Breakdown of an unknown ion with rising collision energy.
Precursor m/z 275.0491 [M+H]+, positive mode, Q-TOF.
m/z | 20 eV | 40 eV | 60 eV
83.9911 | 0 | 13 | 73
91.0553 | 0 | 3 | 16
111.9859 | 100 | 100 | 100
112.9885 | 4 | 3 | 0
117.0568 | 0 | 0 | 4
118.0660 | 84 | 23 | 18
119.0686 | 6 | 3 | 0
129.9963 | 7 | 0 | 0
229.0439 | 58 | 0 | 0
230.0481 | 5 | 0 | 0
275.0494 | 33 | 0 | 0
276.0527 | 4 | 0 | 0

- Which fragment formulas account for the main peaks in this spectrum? 229.0439 C12H9N2OS+, 118.0660 C8H8N+, 111.9859 C4H2NOS+, 91.0553 C7H7+, 83.9911 C3H2NS+
- So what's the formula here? C13H10N2O3S
- SMILES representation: O=C(O)C1CN(C(=O)c2cscn2)c2ccccc21
